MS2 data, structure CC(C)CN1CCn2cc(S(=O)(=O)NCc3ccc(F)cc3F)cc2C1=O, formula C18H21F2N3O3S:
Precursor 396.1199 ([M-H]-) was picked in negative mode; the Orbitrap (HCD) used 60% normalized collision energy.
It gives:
tall, over 30%:
191.118 [C11H15N2O-], 113.020 [C6H3F2-], 93.014 [C6H2F-]
medium, 5 to 30%:
255.080 [C11H15N2O3S-], 190.110 [C11H14N2O-], 157.007 [C5H5N2O2S-], 66.034 [C4H4N-]
short, up to 5%:
64.970 [HO2S-]
